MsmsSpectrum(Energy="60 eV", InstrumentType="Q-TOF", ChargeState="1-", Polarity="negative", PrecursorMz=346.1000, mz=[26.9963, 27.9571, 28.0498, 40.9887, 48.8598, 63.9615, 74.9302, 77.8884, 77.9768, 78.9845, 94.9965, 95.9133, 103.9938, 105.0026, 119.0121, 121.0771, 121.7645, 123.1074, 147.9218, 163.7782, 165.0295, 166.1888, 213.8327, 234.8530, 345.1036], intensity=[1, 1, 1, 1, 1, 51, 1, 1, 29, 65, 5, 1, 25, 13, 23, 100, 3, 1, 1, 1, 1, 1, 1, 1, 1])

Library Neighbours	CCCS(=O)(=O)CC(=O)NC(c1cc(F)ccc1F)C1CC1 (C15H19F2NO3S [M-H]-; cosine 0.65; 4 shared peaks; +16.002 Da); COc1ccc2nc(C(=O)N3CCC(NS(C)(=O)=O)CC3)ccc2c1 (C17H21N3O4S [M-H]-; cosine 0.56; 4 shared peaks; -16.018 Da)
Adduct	[M+Cl]-
Formula	C14H21N3O3S
Fragments	121.0771 C7H9N2-; 105.0026 C3H5O2S-; 78.9845 CH3O2S-; 63.9615 O2S-
Groups	amide; sulfone; tertiary amine; pyridine
Smiles	n1c(C)ccc(NC(=O)CC2CS(=O)(=O)CCN2C)c1C
Name	N-(2,6-dimethylpyridin-3-yl)-2-(4-methyl-1,1-dioxo-1lambda6-thiomorpholin-3-yl)acetamide
